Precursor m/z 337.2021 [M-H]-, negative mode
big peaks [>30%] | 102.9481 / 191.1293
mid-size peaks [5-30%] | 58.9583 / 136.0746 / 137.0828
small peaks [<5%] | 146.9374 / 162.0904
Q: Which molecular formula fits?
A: C20H26N4O
Q: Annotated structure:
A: Cc1nc(N2CCCC2)nc(C)c1NC(=O)CCCc1ccccc1
Q: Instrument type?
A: Orbitrap ID-X
Q: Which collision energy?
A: NCE 60
